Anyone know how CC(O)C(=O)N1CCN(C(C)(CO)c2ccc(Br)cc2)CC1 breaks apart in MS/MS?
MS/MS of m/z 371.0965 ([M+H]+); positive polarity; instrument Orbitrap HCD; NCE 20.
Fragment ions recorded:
STRONG, above 30% of base peak: m/z 159.113
MEDIUM, 5-30%: m/z 87.091 212.991
WEAK, below 5%: m/z 91.054
